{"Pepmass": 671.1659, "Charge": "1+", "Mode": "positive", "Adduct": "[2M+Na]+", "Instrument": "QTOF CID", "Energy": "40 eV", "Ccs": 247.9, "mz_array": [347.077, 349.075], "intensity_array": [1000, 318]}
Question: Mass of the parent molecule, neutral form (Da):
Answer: 324.0877
Question: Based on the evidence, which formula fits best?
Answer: C15H17ClN2O4
